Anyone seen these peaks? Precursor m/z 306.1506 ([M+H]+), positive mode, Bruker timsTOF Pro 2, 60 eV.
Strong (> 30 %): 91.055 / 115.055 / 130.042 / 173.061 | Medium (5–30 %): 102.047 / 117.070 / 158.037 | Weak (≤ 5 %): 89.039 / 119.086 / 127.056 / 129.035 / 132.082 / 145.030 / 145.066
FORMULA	C17H20FNO3
SMILES	CCc1ccc2occ(C(=O)NC3(CF)CCOCC3)c2c1
NAME	5-ethyl-N-[4-(fluoromethyl)oxan-4-yl]-1-benzofuran-3-carboxamide
